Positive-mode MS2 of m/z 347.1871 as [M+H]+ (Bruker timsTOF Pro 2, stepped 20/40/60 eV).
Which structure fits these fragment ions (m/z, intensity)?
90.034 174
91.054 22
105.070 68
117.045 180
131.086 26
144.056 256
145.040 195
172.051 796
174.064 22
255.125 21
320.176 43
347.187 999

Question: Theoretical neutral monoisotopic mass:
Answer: 346.1794
Question: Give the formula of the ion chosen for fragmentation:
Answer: C21H23N4O+
Question: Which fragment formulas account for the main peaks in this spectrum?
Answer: 172.051 C9H6N3O+; 144.056 C8H6N3+; 90.034 C6H4N+
Question: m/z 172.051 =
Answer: C9H6N3O+
Question: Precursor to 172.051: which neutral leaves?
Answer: C12H17N
Question: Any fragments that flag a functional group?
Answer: 91.054 = benzyl/tropylium
Question: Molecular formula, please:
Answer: C21H22N4O
Question: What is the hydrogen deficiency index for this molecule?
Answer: 13
Question: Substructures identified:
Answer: amide; benzene ring; piperidine
Question: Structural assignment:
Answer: Cc1ccccc1C1CCN(C(=O)c2cccc(-n3cncn3)c2)CC1
